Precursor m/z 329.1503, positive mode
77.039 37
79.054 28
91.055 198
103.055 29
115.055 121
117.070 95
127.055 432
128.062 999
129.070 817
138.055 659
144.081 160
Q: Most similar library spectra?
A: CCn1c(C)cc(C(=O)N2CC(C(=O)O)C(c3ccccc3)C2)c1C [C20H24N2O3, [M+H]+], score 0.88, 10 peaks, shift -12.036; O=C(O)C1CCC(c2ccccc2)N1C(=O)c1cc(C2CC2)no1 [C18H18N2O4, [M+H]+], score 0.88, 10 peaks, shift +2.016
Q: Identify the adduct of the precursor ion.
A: [M+H]+
Q: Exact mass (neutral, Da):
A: 328.1423
Q: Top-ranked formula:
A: C18H20N2O4
Q: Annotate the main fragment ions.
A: 144.081 C10H10N+, 138.055 C7H8NO2+, 129.070 C10H9+, 128.062 C10H8+, 127.055 C10H7+, 117.070 C9H9+, 115.055 C9H7+, 91.055 C7H7+
Q: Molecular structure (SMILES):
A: CC(C)c1cc(C(=O)N2C(C(=O)O)CCC2c2ccccc2)no1
Q: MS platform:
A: Bruker timsTOF Pro 2
Q: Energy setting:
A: 60 eV
Q: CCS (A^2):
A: 174.6
